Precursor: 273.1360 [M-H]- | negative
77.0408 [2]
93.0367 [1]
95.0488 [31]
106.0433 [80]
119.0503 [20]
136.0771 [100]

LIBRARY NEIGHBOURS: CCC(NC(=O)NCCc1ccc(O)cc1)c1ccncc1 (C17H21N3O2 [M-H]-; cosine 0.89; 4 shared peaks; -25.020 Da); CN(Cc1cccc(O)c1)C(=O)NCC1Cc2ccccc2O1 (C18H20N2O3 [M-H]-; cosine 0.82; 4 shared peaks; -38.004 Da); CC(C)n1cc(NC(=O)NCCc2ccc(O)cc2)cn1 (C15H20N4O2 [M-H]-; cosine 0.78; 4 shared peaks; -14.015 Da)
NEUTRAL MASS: 274.1430
FORMULA: C14H18N4O2
PRECURSOR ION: C14H17N4O2-
SMILES: Cc1cc(NC(=O)NCCc2ccc(O)cc2)nn1C
INSTRUMENT: Bruker timsTOF Pro 2
COLLISION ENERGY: 40 eV
CCS: 160.1
